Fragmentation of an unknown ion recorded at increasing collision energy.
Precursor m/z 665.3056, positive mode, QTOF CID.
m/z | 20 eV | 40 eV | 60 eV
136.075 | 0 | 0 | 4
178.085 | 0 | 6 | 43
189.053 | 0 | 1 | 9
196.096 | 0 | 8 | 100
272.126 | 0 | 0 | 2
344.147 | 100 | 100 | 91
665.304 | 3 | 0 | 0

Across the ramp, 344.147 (C17H23NNaO5+) is the base peak at the low end and 196.096 (C8H15NNaO3+) at the high end.
{"adduct": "[2M+Na]+", "fragments": "344.147 C17H23NNaO5+, 196.096 C8H15NNaO3+, 178.085 C10H12NO2+", "formula": "C17H23NO5", "smiles": "COc1ccccc1CC(=O)N(CCC(=O)O)CC1CCCO1"}
